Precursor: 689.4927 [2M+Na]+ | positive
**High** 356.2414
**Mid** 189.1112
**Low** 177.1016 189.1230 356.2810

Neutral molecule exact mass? 333.2529
Proposed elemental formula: C18H31N5O
Functional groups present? primary amine, urea, pyrrolidine, imidazole
Any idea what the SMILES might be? CCC1(C)CCC(NC(=O)N2CC(N)C(c3cn(C)cn3)C2)CC1
MS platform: Bruker timsTOF Pro 2
Energy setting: stepped 20/40/60 eV
Collision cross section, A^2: 272.2
